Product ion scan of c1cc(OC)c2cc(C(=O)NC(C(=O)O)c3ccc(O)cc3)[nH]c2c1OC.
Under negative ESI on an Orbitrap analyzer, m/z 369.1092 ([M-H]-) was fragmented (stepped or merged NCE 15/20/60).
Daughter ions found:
41.9979=6
118.0289=3
120.0445=2
146.0235=100
189.0291=21
204.0524=5
219.0757=61
295.0703=18
310.0937=7
325.1171=60
